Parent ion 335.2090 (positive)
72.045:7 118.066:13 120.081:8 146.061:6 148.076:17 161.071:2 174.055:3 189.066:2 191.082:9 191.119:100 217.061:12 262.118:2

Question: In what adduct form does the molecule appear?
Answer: [M+H]+
Question: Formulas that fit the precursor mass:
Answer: C16H31ClN2O3 (-1.8 ppm), C17H26N4O3 (+3.7 ppm), C17H26F4N2 (-4.5 ppm), C12H27ClN8O (+6.2 ppm), C22H26N2O (-8.3 ppm); 20 CHNOPSFCl formulas within 10 ppm
Question: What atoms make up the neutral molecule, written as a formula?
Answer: C17H26N4O3
Question: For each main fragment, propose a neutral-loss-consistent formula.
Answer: 217.061 C11H9N2O3+; 191.119 C11H15N2O+; 191.082 C10H11N2O2+; 148.076 C9H10NO+; 146.061 C9H8NO+; 120.081 C8H10N+; 118.066 C8H8N+; 72.045 C3H6NO+
Question: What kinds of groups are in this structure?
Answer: amide, imide, aniline nitrogen, urea, benzene ring
Question: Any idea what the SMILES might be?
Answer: N(CC(=O)NC(=O)NC(C)(C)C)c1cc(C(=O)N(C)C)ccc1C
Question: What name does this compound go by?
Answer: 3-({2-[(tert-butylcarbamoyl)amino]-2-oxoethyl}amino)-N,N,4-trimethylbenzamide
Question: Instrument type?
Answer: Bruker timsTOF Pro 2
Question: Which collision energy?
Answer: 40 eV
Question: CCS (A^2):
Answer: 179.9
